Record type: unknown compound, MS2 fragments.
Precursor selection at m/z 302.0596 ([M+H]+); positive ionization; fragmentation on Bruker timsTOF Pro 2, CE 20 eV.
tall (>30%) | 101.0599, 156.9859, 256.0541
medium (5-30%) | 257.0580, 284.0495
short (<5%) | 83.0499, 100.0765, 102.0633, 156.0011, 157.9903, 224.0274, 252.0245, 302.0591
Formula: C13H13ClFNO4
Deduced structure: c1(Cl)ccc(F)c(C(=O)NC2(C(=O)O)CC(OC)C2)c1
